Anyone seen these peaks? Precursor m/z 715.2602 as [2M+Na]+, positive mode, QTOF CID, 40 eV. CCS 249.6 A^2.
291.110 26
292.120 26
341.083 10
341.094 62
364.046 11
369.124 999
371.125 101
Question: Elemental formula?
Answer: C18H22N2O3S
Question: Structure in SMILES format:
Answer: CCS(=O)C1CCCCC1NC(=O)c1cc2ccccc2c(=O)[nH]1
Question: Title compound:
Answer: N-[2-(ethanesulfinyl)cyclohexyl]-1-oxo-1,2-dihydroisoquinoline-3-carboxamide
